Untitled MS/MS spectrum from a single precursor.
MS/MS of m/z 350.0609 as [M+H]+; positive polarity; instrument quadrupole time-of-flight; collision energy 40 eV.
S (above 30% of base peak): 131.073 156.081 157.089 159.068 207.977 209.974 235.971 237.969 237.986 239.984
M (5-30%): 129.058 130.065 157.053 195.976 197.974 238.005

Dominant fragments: 159.068 C8H7N4+. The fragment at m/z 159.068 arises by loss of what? C6H10BrNO. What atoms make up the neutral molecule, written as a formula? C14H16BrN5O. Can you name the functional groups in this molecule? amide; secondary amine; benzene ring; piperazine; aryl bromide. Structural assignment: Cc1c(C(=O)N2CCNCC2)nnn1-c1cccc(Br)c1.
